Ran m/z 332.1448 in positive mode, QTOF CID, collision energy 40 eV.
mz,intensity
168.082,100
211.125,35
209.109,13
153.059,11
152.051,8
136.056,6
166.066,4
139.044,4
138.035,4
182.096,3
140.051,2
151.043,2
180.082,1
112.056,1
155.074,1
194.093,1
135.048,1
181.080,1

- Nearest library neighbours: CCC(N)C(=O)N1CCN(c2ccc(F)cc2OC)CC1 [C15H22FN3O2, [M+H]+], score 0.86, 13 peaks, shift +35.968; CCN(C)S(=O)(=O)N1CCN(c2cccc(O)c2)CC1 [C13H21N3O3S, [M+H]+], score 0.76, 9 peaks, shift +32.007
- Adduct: [M+H]+
- What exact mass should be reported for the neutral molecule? 331.1366
- Formula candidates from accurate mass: C14H22FN3O3S (+2.8 ppm), C12H24F3N3S2 (+3.5 ppm), C9H23ClFN7OS (+5.4 ppm), C14H22F5NS (-5.4 ppm); 50 CHNOPSFCl formulas within 10 ppm
- Formula: C14H22FN3O3S
- Which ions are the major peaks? 211.125 C11H16FN2O+, 209.109 C11H14FN2O+, 168.082 C9H11FNO+, 152.051 C8H7FNO+, 136.056 C8H7FN+
- Structure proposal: CCCNS(=O)(=O)N1CCN(c2ccc(F)cc2OC)CC1
